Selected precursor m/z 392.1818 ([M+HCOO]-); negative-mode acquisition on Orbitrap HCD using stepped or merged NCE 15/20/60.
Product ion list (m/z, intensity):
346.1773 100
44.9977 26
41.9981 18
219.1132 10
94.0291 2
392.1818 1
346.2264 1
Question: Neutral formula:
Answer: C18H25N3O4
Question: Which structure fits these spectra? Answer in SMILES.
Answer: NC(=O)C1(O)CCN(C(=O)c2ccnc(OC3CCCCC3)c2)CC1
